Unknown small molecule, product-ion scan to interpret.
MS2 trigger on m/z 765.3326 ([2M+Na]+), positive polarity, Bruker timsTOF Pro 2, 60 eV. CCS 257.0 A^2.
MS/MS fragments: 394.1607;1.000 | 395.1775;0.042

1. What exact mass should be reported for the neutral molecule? 371.1708
2. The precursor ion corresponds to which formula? C38H48F6N2NaO6+
3. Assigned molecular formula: C19H24F3NO3
4. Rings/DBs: 7
5. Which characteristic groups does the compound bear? carboxylic acid; amide; benzene ring; piperidine; trifluoromethyl
6. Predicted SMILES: CC(Cc1cccc(C(F)(F)F)c1)C(=O)N1CCCC(CCC(=O)O)C1
